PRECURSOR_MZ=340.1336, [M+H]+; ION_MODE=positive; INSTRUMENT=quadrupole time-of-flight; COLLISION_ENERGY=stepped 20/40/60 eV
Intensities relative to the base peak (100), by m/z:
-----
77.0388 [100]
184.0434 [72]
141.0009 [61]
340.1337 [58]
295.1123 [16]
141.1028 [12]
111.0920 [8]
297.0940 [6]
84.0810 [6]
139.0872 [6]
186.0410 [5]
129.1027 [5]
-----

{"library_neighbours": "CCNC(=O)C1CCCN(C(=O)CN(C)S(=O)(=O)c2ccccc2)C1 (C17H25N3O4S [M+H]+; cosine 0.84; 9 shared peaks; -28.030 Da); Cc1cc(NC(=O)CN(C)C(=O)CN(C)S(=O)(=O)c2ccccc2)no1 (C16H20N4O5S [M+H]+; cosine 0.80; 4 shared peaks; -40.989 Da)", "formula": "C15H21N3O4S", "neutral_losses": "CH3NO (formamide (or NH3 + CO)) to 295.1123", "smiles": "O=S(=O)(c1ccccc1)N(C)CC(=O)N1CCC(C)(C(N)=O)C1"}
